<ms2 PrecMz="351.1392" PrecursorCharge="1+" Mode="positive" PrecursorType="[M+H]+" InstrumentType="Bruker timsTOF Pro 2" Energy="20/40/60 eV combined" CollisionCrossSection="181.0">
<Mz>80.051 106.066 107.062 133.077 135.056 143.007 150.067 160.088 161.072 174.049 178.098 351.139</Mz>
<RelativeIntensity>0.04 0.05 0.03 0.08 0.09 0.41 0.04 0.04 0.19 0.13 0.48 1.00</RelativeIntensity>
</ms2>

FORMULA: C17H20ClFN4O
RDBE: 9
SMILES: CN(Cc1ccc(F)cc1Cl)C(=O)c1cn[nH]c1C1CCCCN1
NAME: N-[(2-chloro-4-fluorophenyl)methyl]-N-methyl-5-(piperidin-2-yl)-1H-pyrazole-4-carboxamide
